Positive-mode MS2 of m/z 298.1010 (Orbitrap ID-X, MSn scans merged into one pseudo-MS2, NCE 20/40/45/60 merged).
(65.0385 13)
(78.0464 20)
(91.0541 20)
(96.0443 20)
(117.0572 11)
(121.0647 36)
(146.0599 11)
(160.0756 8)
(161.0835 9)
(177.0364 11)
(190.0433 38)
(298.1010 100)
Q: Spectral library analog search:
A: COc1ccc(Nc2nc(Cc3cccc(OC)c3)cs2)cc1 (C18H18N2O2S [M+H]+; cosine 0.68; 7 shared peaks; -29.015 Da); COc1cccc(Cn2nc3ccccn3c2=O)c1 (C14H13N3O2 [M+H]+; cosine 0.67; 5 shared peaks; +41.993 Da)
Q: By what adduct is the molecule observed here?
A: [M+H]+
Q: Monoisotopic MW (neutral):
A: 297.0936
Q: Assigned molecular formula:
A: C16H15N3OS
Q: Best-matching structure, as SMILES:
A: C(c1cccc(OC)c1)c1csc(Nc2ccccn2)n1
Q: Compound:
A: 4-(3-methoxybenzyl)-N-(pyridin-2-yl)thiazol-2-amine
